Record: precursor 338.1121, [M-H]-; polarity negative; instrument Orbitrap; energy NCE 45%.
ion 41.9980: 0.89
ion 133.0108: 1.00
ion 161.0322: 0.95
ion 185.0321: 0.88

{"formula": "C16H16F3N3O2", "groups": "amide; pyridine; furan; trifluoromethyl", "smiles": "Cc1cc(C(=O)NC2CN(c3cc(C(F)(F)F)ccn3)C2)c(C)o1"}
